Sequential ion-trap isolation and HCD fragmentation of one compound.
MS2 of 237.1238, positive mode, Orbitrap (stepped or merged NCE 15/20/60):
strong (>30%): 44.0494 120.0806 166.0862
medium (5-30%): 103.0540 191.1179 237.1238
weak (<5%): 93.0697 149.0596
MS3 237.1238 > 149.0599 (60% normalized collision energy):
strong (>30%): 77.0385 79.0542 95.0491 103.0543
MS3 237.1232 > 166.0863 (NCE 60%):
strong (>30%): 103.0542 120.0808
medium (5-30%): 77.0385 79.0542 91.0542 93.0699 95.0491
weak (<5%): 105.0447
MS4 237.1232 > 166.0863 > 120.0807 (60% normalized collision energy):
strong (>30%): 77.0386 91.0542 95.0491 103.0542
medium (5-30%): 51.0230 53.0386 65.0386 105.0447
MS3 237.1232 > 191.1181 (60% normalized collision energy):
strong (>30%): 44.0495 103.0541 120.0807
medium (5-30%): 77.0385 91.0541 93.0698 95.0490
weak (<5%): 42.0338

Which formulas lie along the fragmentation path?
C12H17N2O3+ -(C3H8N2O)-> C9H9O2+
C12H17N2O3+ -(C3H5NO)-> C9H12NO2+ -(CH2O2)-> C8H10N+
C12H17N2O3+ -(CH2O2)-> C11H15N2O+
Adduct: [M+H]+
Formula: C12H16N2O3
Name: Ala-phe
Smiles: CC(N)C(=O)NC(Cc1ccccc1)C(=O)O
